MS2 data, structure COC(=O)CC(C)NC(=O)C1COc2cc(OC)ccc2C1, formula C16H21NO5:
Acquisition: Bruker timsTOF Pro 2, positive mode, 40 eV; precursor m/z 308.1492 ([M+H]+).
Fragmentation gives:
163.0762 100
137.0607 60
135.0812 38
105.0706 10
103.0548 7
191.0713 6
118.0874 4
86.0607 4
120.0574 3
109.0656 3
77.0393 2
107.0503 2
79.0548 2
CCS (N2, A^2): 167.4
